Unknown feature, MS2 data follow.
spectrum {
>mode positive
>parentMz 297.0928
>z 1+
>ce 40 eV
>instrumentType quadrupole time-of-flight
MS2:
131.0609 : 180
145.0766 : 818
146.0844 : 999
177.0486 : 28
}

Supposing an [M+H]+ ion, M works out to 297.0928 - 1.0073 = 296.0855 Da.
Elemental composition C14H12N6S (+3.7 ppm, RDBE 12), picked from 47 formulas within 10 ppm.
Fragment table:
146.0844 C9H10N2+, loss of C5H3N4S
145.0766 C9H9N2+, loss of C5H4N4S
131.0609 C8H7N2+, loss of C6H6N4S
Formula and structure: C14H12N6S; Cc1nc2ccccn2c1CSc1ncc(C#N)c(N)n1
